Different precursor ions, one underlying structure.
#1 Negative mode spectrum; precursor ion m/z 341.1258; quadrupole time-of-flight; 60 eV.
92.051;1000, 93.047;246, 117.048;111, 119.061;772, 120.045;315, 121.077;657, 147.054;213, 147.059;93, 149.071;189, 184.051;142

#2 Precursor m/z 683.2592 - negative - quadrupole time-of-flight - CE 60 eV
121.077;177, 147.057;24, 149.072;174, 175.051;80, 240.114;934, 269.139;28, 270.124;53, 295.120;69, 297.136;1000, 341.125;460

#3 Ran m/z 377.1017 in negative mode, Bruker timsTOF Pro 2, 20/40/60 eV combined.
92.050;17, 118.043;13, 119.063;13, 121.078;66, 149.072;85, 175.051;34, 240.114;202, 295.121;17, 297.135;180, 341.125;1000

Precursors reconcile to 342.1331 from 341.1258 as [M-H]-; 342.1332 from 683.2592 as [2M-H]-; 342.1323 from 377.1017 as [M+Cl]-.
{"formula": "C17H18N4O4", "fragments": "from the [M-H]- precursor, 147.059 C8H7N2O-, 117.048 C7H5N2-, 93.047 C5H5N2-, 92.051 C6H6N-", "smiles": "O=C(O)CNC(=O)c1ccc(NC(=O)c2cnn3c2CCCC3)cc1", "name": "2-[(4-{4H,5H,6H,7H-pyrazolo[1,5-a]pyridine-3-amido}phenyl)formamido]acetic acid"}
